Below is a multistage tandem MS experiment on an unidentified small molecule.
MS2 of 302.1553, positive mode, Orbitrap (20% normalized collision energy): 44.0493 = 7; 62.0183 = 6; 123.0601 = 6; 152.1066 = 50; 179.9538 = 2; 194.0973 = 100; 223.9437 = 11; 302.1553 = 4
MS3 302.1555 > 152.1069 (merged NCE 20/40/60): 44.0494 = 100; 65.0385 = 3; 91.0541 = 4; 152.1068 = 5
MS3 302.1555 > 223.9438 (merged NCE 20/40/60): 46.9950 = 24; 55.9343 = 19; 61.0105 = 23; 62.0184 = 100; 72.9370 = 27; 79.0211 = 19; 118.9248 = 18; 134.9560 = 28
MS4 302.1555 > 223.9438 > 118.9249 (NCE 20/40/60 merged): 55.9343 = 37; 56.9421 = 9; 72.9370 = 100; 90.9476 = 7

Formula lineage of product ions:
C18H21FNO2+ -(C9H7FO)-> C9H14NO+
{"adduct": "[M+H]+", "formula": "C18H20FNO2", "smiles": "Cc1ccc(OCCNC(=O)CCc2ccccc2F)cc1"}
